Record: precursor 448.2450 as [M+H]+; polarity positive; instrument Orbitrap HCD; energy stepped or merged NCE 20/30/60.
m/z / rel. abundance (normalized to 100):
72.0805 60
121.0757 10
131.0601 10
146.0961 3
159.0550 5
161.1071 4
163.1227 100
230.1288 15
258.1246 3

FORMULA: C24H29N7O2
SMILES: CCCC(NC(=O)Cc1ccc(-n2cnnn2)cc1)C(=O)Nc1cccc(N2CCCC2)c1
